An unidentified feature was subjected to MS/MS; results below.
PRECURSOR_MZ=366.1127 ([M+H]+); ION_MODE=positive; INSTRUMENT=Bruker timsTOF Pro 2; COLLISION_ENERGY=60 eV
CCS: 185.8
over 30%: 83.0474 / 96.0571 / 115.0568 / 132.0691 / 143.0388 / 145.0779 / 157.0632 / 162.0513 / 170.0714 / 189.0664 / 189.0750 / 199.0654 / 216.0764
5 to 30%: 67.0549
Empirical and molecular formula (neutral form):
C16H19N3O5S
Give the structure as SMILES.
Cc1cc(S(=O)(=O)Nc2ccn(C3CCOCC3)n2)ccc1C(=O)O
Annotated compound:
2-methyl-4-{[1-(oxan-4-yl)-1H-pyrazol-3-yl]sulfamoyl}benzoic acid
